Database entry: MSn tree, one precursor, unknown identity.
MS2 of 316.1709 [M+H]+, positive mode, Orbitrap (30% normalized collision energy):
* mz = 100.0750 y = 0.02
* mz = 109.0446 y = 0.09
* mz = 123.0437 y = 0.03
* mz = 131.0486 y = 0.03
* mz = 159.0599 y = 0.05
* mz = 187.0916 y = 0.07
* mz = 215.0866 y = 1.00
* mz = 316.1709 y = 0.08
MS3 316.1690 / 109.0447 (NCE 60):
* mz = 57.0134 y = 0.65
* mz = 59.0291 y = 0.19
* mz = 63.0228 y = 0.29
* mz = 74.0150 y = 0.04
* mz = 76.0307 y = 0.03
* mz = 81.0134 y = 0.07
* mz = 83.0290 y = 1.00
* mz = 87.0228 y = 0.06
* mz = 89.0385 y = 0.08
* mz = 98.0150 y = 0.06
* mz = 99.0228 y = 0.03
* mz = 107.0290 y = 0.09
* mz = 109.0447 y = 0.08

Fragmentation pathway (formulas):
C19H23FNO2+, minus C12H17NO2 gives C7H6F+
1. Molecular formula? C19H22FNO2
2. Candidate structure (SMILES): Fc1ccccc1COc1cccc(CNCC2CCCO2)c1
